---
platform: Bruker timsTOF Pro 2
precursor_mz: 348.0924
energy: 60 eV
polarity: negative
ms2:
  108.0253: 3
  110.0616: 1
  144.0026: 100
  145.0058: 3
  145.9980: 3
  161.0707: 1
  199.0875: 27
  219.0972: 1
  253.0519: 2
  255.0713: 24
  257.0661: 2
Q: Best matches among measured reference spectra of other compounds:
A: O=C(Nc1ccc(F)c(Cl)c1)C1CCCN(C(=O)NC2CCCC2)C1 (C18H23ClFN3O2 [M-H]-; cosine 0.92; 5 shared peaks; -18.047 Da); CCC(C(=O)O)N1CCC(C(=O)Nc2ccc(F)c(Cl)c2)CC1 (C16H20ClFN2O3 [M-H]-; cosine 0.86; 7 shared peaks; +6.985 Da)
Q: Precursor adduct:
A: [M-H]-
Q: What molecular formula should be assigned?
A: C17H17ClFN3O2
Q: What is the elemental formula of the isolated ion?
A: C17H16ClFN3O2-
Q: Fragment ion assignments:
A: 255.0713 C12H13ClFN2O-, 199.0875 C12H11N2O-, 144.0026 C6H4ClFN-
Q: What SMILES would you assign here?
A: O=C(Nc1ccc(F)c(Cl)c1)C1CCN(C(=O)c2ccc[nH]2)CC1
